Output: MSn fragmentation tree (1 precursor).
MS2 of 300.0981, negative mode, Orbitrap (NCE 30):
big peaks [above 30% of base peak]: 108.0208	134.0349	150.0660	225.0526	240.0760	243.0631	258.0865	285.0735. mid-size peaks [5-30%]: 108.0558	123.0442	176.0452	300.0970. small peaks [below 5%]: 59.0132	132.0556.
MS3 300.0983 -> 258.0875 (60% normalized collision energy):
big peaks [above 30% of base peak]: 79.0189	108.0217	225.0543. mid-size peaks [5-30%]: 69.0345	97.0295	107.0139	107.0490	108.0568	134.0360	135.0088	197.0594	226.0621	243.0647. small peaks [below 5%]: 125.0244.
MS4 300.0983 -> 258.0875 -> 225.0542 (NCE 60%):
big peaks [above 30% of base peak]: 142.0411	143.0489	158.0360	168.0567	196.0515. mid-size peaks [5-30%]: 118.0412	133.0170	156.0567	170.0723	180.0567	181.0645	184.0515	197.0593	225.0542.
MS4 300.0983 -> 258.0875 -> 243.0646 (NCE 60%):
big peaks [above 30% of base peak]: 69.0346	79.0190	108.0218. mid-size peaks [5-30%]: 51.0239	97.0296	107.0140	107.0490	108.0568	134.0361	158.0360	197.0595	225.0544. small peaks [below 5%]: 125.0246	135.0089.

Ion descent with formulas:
C15H14N3O4- -(C2H2O)-> C13H12N3O3- -(CH5O)-> C12H7N3O2-
C15H14N3O4- -(C2H2O)-> C13H12N3O3- -(CH3)-> C12H9N3O3-
{"adduct": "[M-H]-", "formula": "C15H15N3O4", "smiles": "COc1ccc(Oc2ncccc2NC(C)=O)c(C(N)=O)c1"}
